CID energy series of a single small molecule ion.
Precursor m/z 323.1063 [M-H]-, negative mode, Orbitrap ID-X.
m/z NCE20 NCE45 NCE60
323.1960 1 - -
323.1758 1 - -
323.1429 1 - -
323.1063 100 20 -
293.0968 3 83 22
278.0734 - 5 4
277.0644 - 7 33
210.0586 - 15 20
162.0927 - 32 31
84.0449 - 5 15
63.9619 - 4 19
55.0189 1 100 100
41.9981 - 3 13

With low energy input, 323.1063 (C15H19N2O4S-) is the prominent product ion; with high energy input, 55.0189 (C3H3O-) is.
Q: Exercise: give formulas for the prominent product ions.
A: 293.0968 C14H17N2O3S-, 277.0644 C13H13N2O3S-, 210.0586 C10H12NO2S-, 84.0449 C4H6NO-, 63.9619 O2S-, 55.0189 C3H3O-, 41.9981 CNO-
Q: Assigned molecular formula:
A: C15H20N2O4S
Q: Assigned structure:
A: CN1CCCc2ccc(S(=O)(=O)NC(=O)C3(C)COC3)cc21
